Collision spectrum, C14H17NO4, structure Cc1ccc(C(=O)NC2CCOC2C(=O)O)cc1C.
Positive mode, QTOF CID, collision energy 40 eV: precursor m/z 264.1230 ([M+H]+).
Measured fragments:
5-30% at m/z 77.0394; 79.0553; 103.0547.
above 30% of base peak at m/z 105.0706; 133.0654.
CCS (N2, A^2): 161.3
